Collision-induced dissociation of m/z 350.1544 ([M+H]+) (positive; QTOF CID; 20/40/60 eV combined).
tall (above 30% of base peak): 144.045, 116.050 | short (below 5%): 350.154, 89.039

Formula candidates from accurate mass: C11H22F3N3O6 (+3.0 ppm), C17H23N3O3S (+3.2 ppm), C14H27ClF3NOS (+4.9 ppm), C10H17F6N7 (+6.2 ppm); 58 CHNOPSFCl formulas within 10 ppm
Suggest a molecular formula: C17H23N3O3S
Interpreted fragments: 144.045 C9H6NO+, 116.050 C8H6N+
Give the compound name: N-ethyl-N-[1-(1H-indole-6-carbonyl)piperidin-4-yl]methanesulfonamide
Connectivity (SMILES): CCN(C1CCN(C(=O)c2ccc3cc[nH]c3c2)CC1)S(C)(=O)=O
